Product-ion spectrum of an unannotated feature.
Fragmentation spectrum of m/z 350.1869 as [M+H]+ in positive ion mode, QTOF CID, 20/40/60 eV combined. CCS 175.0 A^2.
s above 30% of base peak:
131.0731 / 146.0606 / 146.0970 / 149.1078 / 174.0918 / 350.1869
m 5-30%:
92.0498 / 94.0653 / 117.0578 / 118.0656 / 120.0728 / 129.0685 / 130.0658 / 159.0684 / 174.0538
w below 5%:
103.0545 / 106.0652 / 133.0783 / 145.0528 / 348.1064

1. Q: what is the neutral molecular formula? C21H23N3O2
2. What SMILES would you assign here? CCOc1cccc2[nH]cc(CC(=O)N(Cc3cccnc3)C3CC3)c12
